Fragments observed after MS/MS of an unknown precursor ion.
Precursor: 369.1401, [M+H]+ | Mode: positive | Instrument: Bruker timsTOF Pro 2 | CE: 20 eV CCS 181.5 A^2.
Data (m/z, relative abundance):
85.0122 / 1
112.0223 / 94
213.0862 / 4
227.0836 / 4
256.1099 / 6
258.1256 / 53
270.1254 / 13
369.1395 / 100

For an [M+H]+ ion, the uncharged species has mass 369.1401 - 1.0073 = 368.1328 Da.
Tolerance 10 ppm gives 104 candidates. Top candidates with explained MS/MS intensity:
C11H16F4N8O2 -1.1 ppm, 100%
C16H18F6N2O +1.3 ppm, 100%
C16H21FN4O3S +2.7 ppm, 100%
C12H20N10S2 +3.9 ppm, 100%
The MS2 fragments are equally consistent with C16H21FN4O3S and with C12H20N10S2; C16H21FN4O3S is the formula (+2.7 ppm, RDBE 8).
Here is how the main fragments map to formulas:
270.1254 C12H17FN3O3+, loss of C4H5NS
258.1256 C11H17FN3O3+, loss of C5H5NS
256.1099 C11H15FN3O3+, loss of C5H7NS
227.0836 C10H12FN2O3+, loss of C6H10N2S
213.0862 C10H14FN2S+, loss of C6H8N2O3
The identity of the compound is COc1cc(C(=O)N(C)CC2CC(F)CN2Cc2scnc2C)on1, formula C16H21FN4O3S.
